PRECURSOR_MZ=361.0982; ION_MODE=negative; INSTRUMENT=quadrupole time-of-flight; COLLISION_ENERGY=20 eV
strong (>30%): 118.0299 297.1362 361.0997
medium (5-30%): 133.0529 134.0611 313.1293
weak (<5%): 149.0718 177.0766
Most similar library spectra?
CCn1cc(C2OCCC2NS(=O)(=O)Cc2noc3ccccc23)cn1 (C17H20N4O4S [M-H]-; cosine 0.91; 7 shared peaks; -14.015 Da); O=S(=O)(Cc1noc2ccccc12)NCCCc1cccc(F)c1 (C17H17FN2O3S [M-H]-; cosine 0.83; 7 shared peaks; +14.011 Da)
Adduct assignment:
[M-H]-
Formula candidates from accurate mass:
C9H24ClN6O3PS (-0.5 ppm), C17H24Cl2O4 (+0.9 ppm), C16H18N4O4S (+1.7 ppm), C17H11FN8O (+4.1 ppm), C22H19O3P (-4.7 ppm); 114 CHNOPSFCl formulas within 10 ppm
Q: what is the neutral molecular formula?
C16H18N4O4S
Can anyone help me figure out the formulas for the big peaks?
149.0718 C8H9N2O-, 134.0611 C8H8NO-, 118.0299 C7H4NO-
Total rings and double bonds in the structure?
10
What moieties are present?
sulfonamide; benzene ring; pyrazole
Canonical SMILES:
Cn1cc(C2OCCC2NS(=O)(=O)Cc2noc3ccccc23)cn1
Proposed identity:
1-(1,2-benzoxazol-3-yl)-N-[(2R,3S)-2-(1-methyl-1H-pyrazol-4-yl)oxolan-3-yl]methanesulfonamide
